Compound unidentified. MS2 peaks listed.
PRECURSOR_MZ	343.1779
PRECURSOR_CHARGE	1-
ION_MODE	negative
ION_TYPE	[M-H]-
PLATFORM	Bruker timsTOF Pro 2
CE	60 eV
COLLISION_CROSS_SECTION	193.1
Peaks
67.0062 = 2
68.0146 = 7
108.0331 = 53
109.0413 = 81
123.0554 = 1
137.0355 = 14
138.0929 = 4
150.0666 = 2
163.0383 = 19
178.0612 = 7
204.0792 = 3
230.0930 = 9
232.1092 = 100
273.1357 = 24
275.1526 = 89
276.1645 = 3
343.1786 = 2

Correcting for [M-H]-, the parent compound comes out at 343.1779 + 1.0073 = 344.1852 Da.
Formula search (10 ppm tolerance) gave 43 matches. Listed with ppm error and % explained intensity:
C18H24N4O3 +1.0 ppm, 99%
C12H25N8O2P +4.0 ppm, 99%
C11H21FN10O2 +5.5 ppm, 99%
C14H20N10O +8.8 ppm, 99%
Spectrum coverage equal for C18H24N4O3 and C14H20N10O. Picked C18H24N4O3, +1.0 ppm, RDBE 9.
Proposed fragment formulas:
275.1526 C14H19N4O2-, loss of C4H4O
273.1357 C14H17N4O2-, loss of C4H6O
232.1092 C12H14N3O2-, loss of C6H9NO
230.0930 C12H12N3O2-, loss of C6H11NO
137.0355 C6H5N2O2-, loss of C12H18N2O
109.0413 C5H5N2O-, loss of C13H18N2O2
108.0331 C5H4N2O-, loss of C13H19N2O2
Hence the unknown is Cc1nc(C(=O)N2CC3(C)CN(C(=O)C4CC4)CC3(C)C2)cc(=O)[nH]1, corresponding to C18H24N4O3.
Stereochemistry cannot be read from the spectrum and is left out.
